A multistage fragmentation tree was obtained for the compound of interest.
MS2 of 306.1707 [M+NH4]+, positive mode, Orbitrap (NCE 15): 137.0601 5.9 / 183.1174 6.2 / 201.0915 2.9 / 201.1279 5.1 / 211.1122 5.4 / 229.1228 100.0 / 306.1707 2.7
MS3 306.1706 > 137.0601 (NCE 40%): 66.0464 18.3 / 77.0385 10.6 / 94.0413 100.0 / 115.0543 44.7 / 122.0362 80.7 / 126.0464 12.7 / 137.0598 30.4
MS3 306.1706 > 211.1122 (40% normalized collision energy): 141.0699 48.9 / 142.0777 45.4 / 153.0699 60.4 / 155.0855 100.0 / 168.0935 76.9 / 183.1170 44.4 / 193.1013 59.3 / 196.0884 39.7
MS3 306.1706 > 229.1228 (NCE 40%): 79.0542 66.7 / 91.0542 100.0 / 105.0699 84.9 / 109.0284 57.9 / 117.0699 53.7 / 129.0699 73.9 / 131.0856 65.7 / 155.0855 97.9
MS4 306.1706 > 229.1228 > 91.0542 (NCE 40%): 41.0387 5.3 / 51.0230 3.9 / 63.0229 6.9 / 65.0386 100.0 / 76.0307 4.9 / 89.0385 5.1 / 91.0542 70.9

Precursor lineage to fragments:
C17H24NO4+ -(C9H15NO2)-> C8H9O2+
C17H24NO4+ -(C2H9NO3)-> C15H15O+
C17H24NO4+ -(C2H7NO2)-> C15H17O2+ -(C8H10O2)-> C7H7+
Composition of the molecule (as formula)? C17H20O4
What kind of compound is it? Lipids and lipid-like molecules > Prenol lipids > Terpene lactones
Which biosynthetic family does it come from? Terpenoids > Sesquiterpenoids
In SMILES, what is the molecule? O=C(C)OC1CC2C(=C)CCC3C(=C)C(=O)OC3C2C1=C
Compound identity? Zaluzanin D
Where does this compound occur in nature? Zaluzania triloba, Zaluzania angusta
